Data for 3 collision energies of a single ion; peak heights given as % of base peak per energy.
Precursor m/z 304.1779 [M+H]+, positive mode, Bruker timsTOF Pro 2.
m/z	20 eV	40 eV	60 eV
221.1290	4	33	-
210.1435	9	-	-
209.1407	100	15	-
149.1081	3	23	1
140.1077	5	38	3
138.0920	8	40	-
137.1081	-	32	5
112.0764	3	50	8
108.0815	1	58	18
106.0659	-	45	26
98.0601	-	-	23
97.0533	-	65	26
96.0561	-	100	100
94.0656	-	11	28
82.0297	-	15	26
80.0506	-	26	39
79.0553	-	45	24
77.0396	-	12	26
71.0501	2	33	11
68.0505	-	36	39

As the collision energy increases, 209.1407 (C10H17N4O+) gives way to 96.0561 (C4H6N3+) as the dominant ion.
Determine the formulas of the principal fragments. 221.1290 C12H17N2O2+, 209.1407 C10H17N4O+, 149.1081 C9H13N2+, 138.0920 C8H12NO+, 137.1081 C8H13N2+, 112.0764 C6H10NO+, 108.0815 C7H10N+, 106.0659 C7H8N+. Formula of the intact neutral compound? C15H21N5O2. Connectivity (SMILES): COC1CC(COc2cccnc2)N(Cc2cnnn2C)C1. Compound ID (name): 3-{[(2S,4R)-4-methoxy-1-[(1-methyl-1H-1,2,3-triazol-5-yl)methyl]pyrrolidin-2-yl]methoxy}pyridine.
